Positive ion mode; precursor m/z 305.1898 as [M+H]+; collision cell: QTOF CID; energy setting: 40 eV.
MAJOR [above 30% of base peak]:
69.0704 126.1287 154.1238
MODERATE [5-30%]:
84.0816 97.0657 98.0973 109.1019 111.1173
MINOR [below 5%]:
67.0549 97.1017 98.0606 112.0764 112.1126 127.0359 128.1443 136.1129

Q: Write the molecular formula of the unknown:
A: C14H28N2O3S
Q: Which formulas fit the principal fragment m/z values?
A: 154.1238 C9H16NO+, 126.1287 C8H16N+, 111.1173 C8H15+, 109.1019 C8H13+, 98.0973 C6H12N+, 97.0657 C6H9O+, 84.0816 C5H10N+, 69.0704 C5H9+
Q: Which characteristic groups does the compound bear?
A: sulfone, urea
Q: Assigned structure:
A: CCS(=O)(=O)CC(C)NC(=O)N1CC(C)CCCC1C
